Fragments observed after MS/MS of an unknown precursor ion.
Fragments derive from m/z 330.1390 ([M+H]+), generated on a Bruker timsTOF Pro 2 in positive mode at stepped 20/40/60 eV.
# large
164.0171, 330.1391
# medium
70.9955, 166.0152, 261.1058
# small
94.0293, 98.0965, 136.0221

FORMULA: C16H19N5OS
SMILES: n1c(CN2CCCC(Cn3cncn3)C2)csc1-c1ccco1
